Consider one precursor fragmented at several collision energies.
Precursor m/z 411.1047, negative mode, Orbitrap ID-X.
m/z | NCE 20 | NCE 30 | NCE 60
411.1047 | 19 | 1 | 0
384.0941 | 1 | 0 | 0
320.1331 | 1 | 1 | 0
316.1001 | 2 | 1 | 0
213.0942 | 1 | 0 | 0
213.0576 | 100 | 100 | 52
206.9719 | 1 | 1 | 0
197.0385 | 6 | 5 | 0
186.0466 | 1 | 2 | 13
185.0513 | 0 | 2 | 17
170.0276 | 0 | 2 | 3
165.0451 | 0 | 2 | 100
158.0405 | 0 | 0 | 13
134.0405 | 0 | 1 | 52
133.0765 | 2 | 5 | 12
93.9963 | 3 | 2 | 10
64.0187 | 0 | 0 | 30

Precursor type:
[M-H]-
What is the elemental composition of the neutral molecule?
C19H17FN6O2S
Any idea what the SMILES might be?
CNS(=O)(=O)c1ccc(CNc2ccc3nnc(-c4ccccc4F)n3n2)cc1
